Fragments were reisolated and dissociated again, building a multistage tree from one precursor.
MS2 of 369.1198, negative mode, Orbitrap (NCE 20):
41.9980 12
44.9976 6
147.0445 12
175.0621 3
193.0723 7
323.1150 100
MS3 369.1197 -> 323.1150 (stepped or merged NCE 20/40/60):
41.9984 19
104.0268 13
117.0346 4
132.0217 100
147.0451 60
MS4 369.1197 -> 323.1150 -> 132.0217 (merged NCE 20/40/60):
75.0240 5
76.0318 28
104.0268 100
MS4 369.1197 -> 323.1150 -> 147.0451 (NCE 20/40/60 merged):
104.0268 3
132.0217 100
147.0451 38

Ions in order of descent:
C18H17N4O5- -(CH2O2)-> C17H15N4O3- -(C9H11N4O)-> C8H4O2-
C18H17N4O5- -(CH2O2)-> C17H15N4O3- -(C8H8N4O)-> C9H7O2-
{"adduct": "[M+HCOO]-", "formula": "C17H16N4O3", "smiles": "c1c(C(=O)NC2CN(c3cnccn3)C2)oc2c(OC)cccc12"}
